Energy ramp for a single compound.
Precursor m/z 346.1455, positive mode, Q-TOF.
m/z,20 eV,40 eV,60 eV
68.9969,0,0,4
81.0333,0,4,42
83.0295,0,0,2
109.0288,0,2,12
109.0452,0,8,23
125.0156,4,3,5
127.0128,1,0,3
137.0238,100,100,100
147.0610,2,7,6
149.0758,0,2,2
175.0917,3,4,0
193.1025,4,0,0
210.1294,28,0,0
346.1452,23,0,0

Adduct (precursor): [M+H]+
Which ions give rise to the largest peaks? 210.1294 C12H17FNO+, 137.0238 C7H5O3+, 109.0452 C7H6F+, 109.0288 C6H5O2+, 81.0333 C5H5O+
Top-ranked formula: C19H20FNO4
Connectivity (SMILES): c1cc(C2(CNC(=O)c3ccc(O)cc3O)CCOCC2)ccc1F
